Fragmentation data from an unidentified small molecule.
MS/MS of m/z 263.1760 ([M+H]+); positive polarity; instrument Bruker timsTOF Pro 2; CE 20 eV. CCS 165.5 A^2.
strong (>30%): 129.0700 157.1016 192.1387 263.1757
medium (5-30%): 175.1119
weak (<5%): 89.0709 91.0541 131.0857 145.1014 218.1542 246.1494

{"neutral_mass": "262.1681", "precursor_ion": "C15H23N2O2+", "fragments": "192.1387 C12H18NO+, 175.1119 C12H15O+, 157.1016 C12H13+, 131.0857 C10H11+, 129.0700 C10H9+", "formula": "C15H22N2O2", "rdbe": "6", "groups": "amide, primary amine, benzene ring", "smiles": "CC(N)C(=O)NCC1(c2ccccc2)CCOCC1"}
